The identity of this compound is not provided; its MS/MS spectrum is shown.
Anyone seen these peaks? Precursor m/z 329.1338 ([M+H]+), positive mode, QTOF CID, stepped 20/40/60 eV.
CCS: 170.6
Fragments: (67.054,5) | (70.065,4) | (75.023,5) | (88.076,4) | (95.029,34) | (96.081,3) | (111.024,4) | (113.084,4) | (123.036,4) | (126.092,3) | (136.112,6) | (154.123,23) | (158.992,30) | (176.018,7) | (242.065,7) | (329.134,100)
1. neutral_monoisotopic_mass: 328.1257
2. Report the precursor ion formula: C15H22FN2O3S+
3. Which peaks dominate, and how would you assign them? 242.065 C11H13FNO2S+; 176.018 C6H7FNO2S+; 158.992 C6H4FO2S+; 154.123 C9H16NO+; 136.112 C9H14N+; 95.029 C6H4F+; 75.023 C6H3+; 67.054 C5H7+
4. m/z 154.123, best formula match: C9H16NO+
5. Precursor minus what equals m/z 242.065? C4H9NO
6. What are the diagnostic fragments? 70.065 = pyrrolinium (proline/pyrrolidine immonium)
7. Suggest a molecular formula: C15H21FN2O3S
8. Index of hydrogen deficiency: 6
9. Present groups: alcohol; tertiary amine; sulfonamide; benzene ring; pyrrolidine; aryl fluoride
10. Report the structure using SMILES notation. O=S(=O)(NC1CCCC1N1CCC(O)C1)c1ccccc1F
